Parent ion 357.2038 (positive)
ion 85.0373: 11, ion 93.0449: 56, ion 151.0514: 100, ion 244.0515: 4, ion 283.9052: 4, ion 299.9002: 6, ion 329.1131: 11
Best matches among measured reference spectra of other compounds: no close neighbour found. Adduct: [M+H]+. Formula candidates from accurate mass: C18H24N6O2 (+1.3 ppm), C20H33ClOS (+6.9 ppm), C26H25F (+7.0 ppm); 49 CHNOPSFCl formulas within 10 ppm. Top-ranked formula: C18H24N6O2. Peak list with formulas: 151.0514 C7H7N2O2+; 93.0449 C5H5N2+. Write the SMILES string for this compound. Cn1cc(C(N)=O)cc1C(=O)N1CCCC1c1nnc2n1CCCCC2. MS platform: Bruker timsTOF Pro 2. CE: 60 eV. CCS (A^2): 203.5.
